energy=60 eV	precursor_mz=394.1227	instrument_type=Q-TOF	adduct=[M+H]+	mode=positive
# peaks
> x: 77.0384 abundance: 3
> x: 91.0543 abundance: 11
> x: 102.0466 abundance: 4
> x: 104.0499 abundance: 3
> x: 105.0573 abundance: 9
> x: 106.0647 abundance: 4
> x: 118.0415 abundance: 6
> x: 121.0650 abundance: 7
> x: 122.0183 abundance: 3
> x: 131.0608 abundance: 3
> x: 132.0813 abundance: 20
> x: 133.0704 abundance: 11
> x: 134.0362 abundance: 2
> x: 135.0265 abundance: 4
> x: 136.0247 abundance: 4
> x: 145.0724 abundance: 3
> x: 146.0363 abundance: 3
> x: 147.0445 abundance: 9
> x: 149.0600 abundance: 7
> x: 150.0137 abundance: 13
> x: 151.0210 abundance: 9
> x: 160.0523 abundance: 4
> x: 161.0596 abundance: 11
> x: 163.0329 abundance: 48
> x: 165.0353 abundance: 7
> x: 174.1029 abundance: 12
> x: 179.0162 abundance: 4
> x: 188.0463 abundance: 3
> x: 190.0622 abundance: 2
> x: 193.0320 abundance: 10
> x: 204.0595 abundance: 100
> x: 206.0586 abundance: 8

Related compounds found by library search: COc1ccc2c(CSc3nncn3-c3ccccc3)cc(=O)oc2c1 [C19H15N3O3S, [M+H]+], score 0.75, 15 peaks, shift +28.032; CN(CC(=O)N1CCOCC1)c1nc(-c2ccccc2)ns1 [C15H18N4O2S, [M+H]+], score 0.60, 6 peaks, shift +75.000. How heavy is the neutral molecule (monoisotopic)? 393.1147. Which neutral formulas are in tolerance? C21H19N3O3S (+1.8 ppm), C12H20ClN7O6 (-2.4 ppm), C19H24NO4PS (-2.4 ppm), C16H17F2N7OS (-7.4 ppm), C18H20F5NOS (-8.0 ppm); 147 CHNOPSFCl formulas within 10 ppm. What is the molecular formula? C21H19N3O3S. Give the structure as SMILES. COc1ccc2c(CSc3nnc(C)n3-c3ccc(C)cc3)cc(=O)oc2c1. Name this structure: 7-methoxy-4-({[5-methyl-4-(4-methylphenyl)-4H-1,2,4-triazol-3-yl]sulfanyl}methyl)-2H-chromen-2-one.
